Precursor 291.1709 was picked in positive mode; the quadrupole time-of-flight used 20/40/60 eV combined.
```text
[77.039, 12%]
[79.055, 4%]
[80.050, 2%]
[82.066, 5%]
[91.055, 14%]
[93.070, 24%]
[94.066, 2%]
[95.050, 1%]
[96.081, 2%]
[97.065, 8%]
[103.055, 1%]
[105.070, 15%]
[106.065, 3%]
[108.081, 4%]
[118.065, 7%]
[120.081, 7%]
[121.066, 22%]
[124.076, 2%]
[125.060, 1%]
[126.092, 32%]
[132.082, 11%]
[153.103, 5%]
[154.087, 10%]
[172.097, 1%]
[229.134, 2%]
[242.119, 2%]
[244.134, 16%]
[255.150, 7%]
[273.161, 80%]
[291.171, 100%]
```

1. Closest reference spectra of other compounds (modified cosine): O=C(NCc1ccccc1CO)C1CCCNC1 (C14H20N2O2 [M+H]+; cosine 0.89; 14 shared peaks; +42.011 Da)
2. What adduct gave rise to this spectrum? [M+H]+
3. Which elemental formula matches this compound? C16H22N2O3
4. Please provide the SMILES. O=C(NCc1ccccc1CO)C12CCOCC1CNC2
